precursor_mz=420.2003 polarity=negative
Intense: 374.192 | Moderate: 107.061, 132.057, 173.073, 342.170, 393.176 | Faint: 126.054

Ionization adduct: [M+HCOO]-. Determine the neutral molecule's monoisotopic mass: 375.2019. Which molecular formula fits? C17H25N7O3. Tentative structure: c1(N2CC(OC)CC2CNC(=O)c2cn(CCOC)nn2)cc(C)ncn1. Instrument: Bruker timsTOF Pro 2. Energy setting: stepped 20/40/60 eV. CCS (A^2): 204.0.
